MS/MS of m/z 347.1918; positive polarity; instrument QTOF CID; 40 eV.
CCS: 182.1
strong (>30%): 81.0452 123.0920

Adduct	[M+H]+
Neutral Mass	346.1839
Candidate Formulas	C23H23FN2 (0.0 ppm), C15H27FN4O2S (+1.9 ppm), C20H24F2N2O (-3.3 ppm), C13H29F2N2O4P (+3.5 ppm); 40 CHNOPSFCl formulas within 10 ppm
Formula	C15H27FN4O2S
Precursor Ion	C15H28FN4O2S+
Smiles	CCCn1cc(CN2CCCN(S(=O)(=O)CCCF)CC2)cn1
